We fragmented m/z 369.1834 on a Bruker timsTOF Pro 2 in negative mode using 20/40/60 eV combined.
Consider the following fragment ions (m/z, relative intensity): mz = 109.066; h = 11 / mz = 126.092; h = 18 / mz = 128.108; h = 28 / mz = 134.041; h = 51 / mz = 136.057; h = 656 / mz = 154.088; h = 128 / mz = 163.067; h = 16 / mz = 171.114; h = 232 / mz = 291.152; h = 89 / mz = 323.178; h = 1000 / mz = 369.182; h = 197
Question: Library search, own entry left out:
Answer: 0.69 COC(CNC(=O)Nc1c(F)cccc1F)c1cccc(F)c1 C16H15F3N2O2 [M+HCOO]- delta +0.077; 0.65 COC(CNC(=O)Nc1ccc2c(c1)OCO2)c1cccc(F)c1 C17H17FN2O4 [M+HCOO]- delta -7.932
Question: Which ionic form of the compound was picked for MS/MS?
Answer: [M+HCOO]-
Question: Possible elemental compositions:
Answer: C17H25FN2O3 (+0.9 ppm), C14H26F2N2O4 (-2.7 ppm), C17H28ClF3 (+6.3 ppm), C13H21FN8O (+9.1 ppm); 26 CHNOPSFCl formulas within 10 ppm
Question: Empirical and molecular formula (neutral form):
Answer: C17H25FN2O3
Question: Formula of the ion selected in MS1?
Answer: C18H26FN2O5-
Question: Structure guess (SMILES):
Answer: COC(CNC(=O)NC1CCCCC1CO)c1ccc(F)cc1
